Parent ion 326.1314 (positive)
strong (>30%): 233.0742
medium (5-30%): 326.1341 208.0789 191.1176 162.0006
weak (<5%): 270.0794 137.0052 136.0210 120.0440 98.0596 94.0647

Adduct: [M+H]+
Neutral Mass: 325.1249
Formula: C18H19N3OS
Fragments: 233.0742 C12H13N2OS+; 191.1176 C11H15N2O+; 162.0006 C8H4NOS+
Smiles: S=C(Nc1ccccc1)Nc1ccc(C(=O)N2CCCC2)cc1
Instrument: Orbitrap ID-X
Collision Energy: 30% (normalized)
